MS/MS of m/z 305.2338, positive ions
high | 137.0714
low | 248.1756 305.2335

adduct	[M+H]+
neutral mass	304.2263
candidate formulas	C17H28N4O (+0.7 ppm), C17H36S2 (+2.2 ppm), C15H33N2O2P (-4.7 ppm), C16H33ClN2O (-5.3 ppm); 8 CHNOPSFCl formulas within 10 ppm
formula	C17H28N4O
fragments	137.0714 C7H9N2O+
groups	amide, tertiary amine, pyrrolidine, pyrazole
smiles	CCN1CCCC1C1CCCN1C(=O)c1c(C)nn(C)c1C
instrument	Bruker timsTOF Pro 2
collision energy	40 eV
ccs	173.5
